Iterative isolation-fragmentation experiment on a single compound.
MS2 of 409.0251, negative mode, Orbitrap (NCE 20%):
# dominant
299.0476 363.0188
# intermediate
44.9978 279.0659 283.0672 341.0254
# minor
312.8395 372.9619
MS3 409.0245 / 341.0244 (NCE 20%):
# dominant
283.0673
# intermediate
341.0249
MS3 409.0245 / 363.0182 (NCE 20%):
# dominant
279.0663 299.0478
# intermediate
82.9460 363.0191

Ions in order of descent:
C13H21Cl4N2O4-, minus CH2O2 gives C12H19Cl4N2O2-
{"adduct": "[M+HCOO]-", "formula": "C12H20Cl4N2O2", "class": "Organic acids and derivatives > Carboxylic acids and derivatives > Carboxylic acid derivatives", "smiles": "O=C(NCCCCCCCCNC(=O)C(Cl)Cl)C(Cl)Cl"}
